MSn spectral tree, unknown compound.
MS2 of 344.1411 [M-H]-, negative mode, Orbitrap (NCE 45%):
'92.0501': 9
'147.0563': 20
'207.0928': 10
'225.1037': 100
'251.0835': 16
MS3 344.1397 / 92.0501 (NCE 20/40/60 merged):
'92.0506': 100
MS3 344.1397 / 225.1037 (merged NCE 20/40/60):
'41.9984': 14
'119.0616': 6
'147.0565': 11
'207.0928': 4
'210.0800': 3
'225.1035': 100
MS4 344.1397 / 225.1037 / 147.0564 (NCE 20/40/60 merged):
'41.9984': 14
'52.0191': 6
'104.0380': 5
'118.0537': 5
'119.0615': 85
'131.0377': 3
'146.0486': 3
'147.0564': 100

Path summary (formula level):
C21H18N3O2-, minus C15H12N2O2 gives C6H6N-
C21H18N3O2-, minus C7H5NO gives C14H13N2O-, minus C6H6 gives C8H7N2O-
Best-fit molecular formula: C21H19N3O2. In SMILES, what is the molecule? Cc1cc(NC(=O)Nc2ccccc2)ccc1NC(=O)c1ccccc1.
